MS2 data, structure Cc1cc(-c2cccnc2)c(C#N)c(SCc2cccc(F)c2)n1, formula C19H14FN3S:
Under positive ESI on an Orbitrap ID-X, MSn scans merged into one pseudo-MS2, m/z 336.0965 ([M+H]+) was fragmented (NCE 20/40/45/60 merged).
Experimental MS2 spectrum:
strong (>30%): 336.096 227.051
medium (5-30%): 182.071 183.079 226.043 212.028 154.052 302.109 109.045 303.117 155.060 104.049
